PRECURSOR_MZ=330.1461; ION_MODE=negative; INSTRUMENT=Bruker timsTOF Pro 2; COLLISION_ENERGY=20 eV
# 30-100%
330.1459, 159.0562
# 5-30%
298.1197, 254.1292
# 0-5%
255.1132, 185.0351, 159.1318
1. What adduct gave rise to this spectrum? [M-H]-
2. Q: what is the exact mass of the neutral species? 331.1532
3. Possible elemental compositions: C17H21N3O4 (+0.5 ppm), C18H17N7 (-3.5 ppm), C9H26ClN7O2S (-7.1 ppm), C10H26N3O7P (+7.7 ppm), C12H27F2N3OS2 (-9.0 ppm); 44 CHNOPSFCl formulas within 10 ppm
4. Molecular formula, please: C17H21N3O4
5. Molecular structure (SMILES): N(C(=O)Cc1n[nH]c(=O)c2ccccc12)C(CC(C)C)C(=O)OC
